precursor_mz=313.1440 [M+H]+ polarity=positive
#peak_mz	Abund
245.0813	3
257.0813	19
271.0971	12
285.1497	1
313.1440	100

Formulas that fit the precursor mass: C12H20N6O2S (-0.4 ppm), C11H22ClFN4O3 (+0.9 ppm), C19H20O4 (+1.8 ppm), C17H25FS2 (-4.6 ppm); 17 CHNOPSFCl formulas within 5 ppm
State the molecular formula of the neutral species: C19H20O4
Main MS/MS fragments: 271.0971 C16H15O4+, 257.0813 C15H13O4+
What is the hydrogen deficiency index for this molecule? 10
Connectivity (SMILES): C=CC(C)(C)c1c2c(c(O)c3ccc(=O)oc13)C=CC(C)(C)O2
Can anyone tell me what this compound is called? nor-Dentatin
Which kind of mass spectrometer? Orbitrap ID-X
CE: NCE 20%
